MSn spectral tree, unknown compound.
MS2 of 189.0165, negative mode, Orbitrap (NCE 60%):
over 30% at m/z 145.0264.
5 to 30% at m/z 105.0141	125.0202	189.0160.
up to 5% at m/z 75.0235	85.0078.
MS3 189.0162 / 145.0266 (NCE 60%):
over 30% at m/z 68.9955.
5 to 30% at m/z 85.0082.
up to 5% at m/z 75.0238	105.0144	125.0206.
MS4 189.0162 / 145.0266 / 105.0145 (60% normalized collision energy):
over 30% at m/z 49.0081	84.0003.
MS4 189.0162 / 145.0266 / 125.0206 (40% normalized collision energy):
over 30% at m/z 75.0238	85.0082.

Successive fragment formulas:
C8H4F3O2-, minus CO2 gives C7H4F3-, minus F2H2 gives C7H2F-
C8H4F3O2-, minus CO2 gives C7H4F3-, minus FH gives C7H3F2-
Question: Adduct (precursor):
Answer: [M-H]-
Question: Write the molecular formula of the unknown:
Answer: C8H5F3O2
Question: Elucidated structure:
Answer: O=C(O)c1ccc(C(F)(F)F)cc1
Question: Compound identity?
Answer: 4-(Trifluoromethyl)benzoic acid
